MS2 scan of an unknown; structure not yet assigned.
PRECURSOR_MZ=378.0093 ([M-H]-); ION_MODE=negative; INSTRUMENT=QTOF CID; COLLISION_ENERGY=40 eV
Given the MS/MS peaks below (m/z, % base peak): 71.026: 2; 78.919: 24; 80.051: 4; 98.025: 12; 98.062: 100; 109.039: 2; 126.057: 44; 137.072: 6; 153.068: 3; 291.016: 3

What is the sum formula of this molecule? C15H14BrN3O4. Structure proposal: O=C(O)C1(C(=O)NCc2nc(-c3cccc(Br)c3)no2)CCC1.
